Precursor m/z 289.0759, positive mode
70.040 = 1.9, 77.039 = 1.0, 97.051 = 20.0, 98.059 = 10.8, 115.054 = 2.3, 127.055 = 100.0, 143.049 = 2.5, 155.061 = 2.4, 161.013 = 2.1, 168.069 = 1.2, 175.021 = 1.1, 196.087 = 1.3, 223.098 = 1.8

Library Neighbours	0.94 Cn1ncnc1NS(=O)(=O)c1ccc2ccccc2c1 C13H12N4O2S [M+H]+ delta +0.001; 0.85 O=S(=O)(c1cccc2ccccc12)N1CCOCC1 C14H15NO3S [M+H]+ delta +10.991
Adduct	[M+H]+
Formula	C13H12N4O2S
Fragments	127.055 C10H7+; 97.051 C3H5N4+
Smiles	c1ccc(S(=O)(=O)Nc2ncnn2C)c2ccccc12
Instrument	Bruker timsTOF Pro 2
Collision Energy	40 eV
Ccs	160.2
